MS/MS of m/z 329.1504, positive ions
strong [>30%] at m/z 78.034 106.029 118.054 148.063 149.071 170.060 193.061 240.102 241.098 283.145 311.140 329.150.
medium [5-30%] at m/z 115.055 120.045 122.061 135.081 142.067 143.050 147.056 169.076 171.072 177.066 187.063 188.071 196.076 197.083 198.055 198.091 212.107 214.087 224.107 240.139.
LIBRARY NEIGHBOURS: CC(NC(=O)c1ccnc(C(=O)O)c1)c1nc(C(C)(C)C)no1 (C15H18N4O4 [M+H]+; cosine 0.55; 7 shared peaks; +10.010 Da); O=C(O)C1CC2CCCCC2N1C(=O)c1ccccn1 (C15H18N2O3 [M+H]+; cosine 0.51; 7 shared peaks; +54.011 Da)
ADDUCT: [M+H]+
FORMULA: C18H20N2O4
FRAGMENTS: 311.140 C18H19N2O3+; 283.145 C17H19N2O2+; 241.098 C14H13N2O2+; 193.061 C9H9N2O3+; 149.071 C8H9N2O+; 148.063 C8H8N2O+; 118.054 C7H6N2+; 106.029 C6H4NO+
GROUPS: carboxylic acid; amide; benzene ring; pyridine
SMILES: CC(C)c1ccccc1OCCNC(=O)c1ccc(C(=O)O)nc1
INSTRUMENT: Bruker timsTOF Pro 2
COLLISION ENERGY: 20/40/60 eV combined
CCS: 179.6
